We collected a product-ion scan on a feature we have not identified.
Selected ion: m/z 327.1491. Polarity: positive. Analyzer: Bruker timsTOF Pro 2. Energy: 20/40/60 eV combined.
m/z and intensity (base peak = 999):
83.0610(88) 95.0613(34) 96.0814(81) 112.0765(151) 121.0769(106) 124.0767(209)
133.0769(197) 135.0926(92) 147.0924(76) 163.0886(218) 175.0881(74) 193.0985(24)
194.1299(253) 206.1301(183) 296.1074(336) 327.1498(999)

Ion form [M+H]+; neutral M computed as 327.1491 - 1.0073 = 326.1418.
Of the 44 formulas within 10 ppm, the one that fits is C14H22N4O3S (+1.7 ppm, RDBE 6).
Interpretation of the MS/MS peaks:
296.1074 C13H18N3O3S+, loss of methylamine (CH5N)
206.1301 C11H16N3O+, loss of C3H7NO2S
194.1299 C10H16N3O+, loss of C4H7NO2S
163.0886 C6H15N2OS+, loss of C8H8N2O2
133.0769 C8H9N2+, loss of C6H14N2O3S
124.0767 C7H10NO+, loss of C7H13N3O2S
112.0765 C6H10NO+, loss of C8H13N3O2S
Likely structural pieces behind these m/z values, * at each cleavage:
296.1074 *C(=O)CCC(CNS(=O)(=O)C1CC1)C(*)c1nccn1C
206.1301 *CC1CCC(=O)N(C)C1c1nccn1C
194.1299 *C1CCC(=O)N(C)C1c1nccn1C
124.0767 *CC1CCC(=O)N(C)C1*
Solution: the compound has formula C14H22N4O3S and SMILES CN1C(=O)CCC(CNS(=O)(=O)C2CC2)C1c1nccn1C.
